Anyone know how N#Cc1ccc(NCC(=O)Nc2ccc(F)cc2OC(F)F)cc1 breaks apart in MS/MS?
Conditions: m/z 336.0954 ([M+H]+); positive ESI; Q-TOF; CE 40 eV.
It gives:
mass 102.034; i 29; ann C7H4N+ | mass 104.050; i 109; ann C7H6N+ | mass 131.061; i 999 | mass 138.036; i 94
CCS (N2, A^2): 179.8
